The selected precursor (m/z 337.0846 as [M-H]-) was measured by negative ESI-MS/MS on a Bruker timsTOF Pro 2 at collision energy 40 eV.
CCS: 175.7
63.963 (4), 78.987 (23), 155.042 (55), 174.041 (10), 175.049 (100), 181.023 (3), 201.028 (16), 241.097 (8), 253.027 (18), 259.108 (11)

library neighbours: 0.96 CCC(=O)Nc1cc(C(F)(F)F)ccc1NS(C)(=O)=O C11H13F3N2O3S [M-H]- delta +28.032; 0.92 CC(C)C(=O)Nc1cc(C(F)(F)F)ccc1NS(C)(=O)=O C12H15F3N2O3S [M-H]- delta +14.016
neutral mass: 338.0912
candidate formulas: C13H17F3N2O3S (+2.0 ppm), C10H22Cl2F2N4S (+2.5 ppm), C8H20F2N4O4S2 (+7.3 ppm); 96 CHNOPSFCl formulas within 10 ppm
formula: C13H17F3N2O3S
groups: amide; aniline nitrogen; sulfonamide; benzene ring; trifluoromethyl
name: N-[2-methanesulfonamido-5-(trifluoromethyl)phenyl]-3-methylbutanamide
smiles: C(=O)(CC(C)C)Nc1cc(C(F)(F)F)ccc1NS(C)(=O)=O
